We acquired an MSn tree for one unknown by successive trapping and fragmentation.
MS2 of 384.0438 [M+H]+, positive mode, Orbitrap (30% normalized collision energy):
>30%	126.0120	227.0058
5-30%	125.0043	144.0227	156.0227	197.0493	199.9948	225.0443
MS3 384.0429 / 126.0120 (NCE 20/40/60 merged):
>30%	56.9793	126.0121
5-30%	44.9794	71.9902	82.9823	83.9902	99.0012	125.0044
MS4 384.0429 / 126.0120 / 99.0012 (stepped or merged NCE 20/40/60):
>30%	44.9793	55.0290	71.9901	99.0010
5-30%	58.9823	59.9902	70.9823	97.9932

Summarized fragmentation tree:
C13H14N5O5S2+, minus C9H10N2O5S gives C4H4N3S+, minus CHN gives C3H3N2S+
FORMULA	C13H13N5O5S2
CLASS	Lactams / Beta lactams
NAME	ceftizoxime
SMILES	CON=C(C(=O)NC1C(=O)N2C(C(=O)O)=CCSC12)c1csc(N)n1
